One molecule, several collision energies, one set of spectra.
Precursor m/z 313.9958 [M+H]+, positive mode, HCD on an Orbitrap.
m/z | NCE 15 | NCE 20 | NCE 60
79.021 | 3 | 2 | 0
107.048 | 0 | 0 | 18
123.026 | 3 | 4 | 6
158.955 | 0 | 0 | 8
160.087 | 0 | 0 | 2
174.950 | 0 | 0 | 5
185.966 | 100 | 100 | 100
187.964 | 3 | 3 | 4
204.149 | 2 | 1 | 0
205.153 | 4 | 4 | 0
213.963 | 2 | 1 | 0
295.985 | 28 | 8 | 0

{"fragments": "295.985 C11H11BrN3S+, 185.966 C5H5BrN3+, 107.048 C5H5N3+", "formula": "C11H12BrN3OS", "smiles": "OC(CCNc1ncc(Br)cn1)c1ccsc1"}
